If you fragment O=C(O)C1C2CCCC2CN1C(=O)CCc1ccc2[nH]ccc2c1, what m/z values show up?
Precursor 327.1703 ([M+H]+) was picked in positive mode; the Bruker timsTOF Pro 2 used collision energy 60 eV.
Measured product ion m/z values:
mz,intensity,formula
144.081,2,C10H10N+
130.066,100,C9H8N+
110.097,45,C7H12N+
103.055,7,C8H7+
81.070,3,C6H9+
77.039,4,C6H5+
